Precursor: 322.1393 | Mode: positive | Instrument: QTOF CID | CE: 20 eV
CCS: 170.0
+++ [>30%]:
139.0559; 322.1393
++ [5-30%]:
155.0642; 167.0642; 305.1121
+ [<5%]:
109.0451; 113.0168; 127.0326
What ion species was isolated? [M+H]+. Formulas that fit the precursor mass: C16H20FN3OS (+2.8 ppm), C14H22F2NO3P (+4.6 ppm), C12H20FN3O6 (-5.0 ppm), C19H19N3S (+6.4 ppm), C17H21FNO2P (+8.2 ppm); 42 CHNOPSFCl formulas within 10 ppm. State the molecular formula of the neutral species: C16H20FN3OS. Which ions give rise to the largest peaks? 305.1121 C16H18FN2OS+; 167.0642 C8H11N2S+; 155.0642 C7H11N2S+; 139.0559 C8H8FO+; 109.0451 C7H6F+. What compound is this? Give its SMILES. c1cc(F)cc(CNC2CCN(c3nccs3)CC2)c1OC.
